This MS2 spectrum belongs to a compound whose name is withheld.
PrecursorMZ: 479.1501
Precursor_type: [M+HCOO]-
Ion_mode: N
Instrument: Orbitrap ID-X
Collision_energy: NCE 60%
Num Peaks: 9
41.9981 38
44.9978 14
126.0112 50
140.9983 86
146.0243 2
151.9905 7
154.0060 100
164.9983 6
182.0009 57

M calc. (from [M+HCOO]-): 479.1501 - 44.9982 = 434.1519 Da
110 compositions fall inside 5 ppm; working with C21H24ClFN4O3 (-0.5 ppm; RDBE 11).
Working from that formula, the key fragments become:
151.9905 C7H3ClNO-, loss of C15H22FN3O4
41.9981 CNO-, loss of C21H25ClFN3O4; cyanate
Substructure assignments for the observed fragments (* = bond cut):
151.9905 *C(=O)Nc1cc(Cl)ccc1*
Conclusion: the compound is c1cc(OCC(=O)N2CCN(Cc3ccc(F)cc3)CC2C)c(NC(N)=O)cc1Cl, formula C21H24ClFN4O3.
What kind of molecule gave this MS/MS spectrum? Benzene and substituted derivatives / N-phenylureas
